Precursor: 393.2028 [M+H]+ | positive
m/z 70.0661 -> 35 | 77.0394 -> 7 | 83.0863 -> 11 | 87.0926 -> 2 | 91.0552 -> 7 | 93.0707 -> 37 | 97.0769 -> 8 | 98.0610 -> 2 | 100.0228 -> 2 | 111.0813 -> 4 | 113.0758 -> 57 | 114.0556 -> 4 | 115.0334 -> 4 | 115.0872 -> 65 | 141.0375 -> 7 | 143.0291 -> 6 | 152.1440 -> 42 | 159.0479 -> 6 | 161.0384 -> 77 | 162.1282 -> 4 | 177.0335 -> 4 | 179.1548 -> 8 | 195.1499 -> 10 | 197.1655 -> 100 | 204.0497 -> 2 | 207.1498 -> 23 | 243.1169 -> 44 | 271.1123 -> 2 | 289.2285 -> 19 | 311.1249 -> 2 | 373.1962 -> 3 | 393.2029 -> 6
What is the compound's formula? C18H30F2N2O3S
Write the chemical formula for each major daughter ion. 197.1655 C11H21N2O+, 115.0872 C5H11N2O+, 113.0758 C7H10F+
What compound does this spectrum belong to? N-(1-cyclohexyl-2-oxopiperidin-3-yl)-1-(2,2-difluorocyclohexyl)methanesulfonamide
In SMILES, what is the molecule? O=C1C(NS(=O)(=O)CC2CCCCC2(F)F)CCCN1C1CCCCC1
Instrument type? Bruker timsTOF Pro 2
CE: 40 eV
Collision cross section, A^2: 192.6
